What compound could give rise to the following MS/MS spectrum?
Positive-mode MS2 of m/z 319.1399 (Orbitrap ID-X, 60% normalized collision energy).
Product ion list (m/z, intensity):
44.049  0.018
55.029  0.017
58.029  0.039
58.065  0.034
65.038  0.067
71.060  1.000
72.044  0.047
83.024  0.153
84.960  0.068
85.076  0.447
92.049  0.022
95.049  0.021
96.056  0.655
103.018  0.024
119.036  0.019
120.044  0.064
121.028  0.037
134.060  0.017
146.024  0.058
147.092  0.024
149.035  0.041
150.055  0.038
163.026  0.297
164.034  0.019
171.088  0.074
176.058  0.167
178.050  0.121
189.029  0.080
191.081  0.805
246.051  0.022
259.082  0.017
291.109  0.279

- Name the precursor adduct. [M+H]+
- What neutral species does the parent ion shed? C2H4 (ethylene) to 291.109
- Assigned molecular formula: C15H18N4O4
- Does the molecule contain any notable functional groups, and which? ester; methoxy; aniline nitrogen; benzene ring
- Structural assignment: CN(C)c1nc(OC)nc(Oc2ccc(C(=O)OCC)cc2)n1
